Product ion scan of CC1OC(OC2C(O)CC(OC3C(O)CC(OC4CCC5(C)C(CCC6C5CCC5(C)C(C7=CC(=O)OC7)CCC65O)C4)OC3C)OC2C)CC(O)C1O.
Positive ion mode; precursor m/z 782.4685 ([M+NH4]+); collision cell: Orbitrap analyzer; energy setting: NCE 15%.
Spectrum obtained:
95.049,69|97.064,999|113.059,144|375.252,54
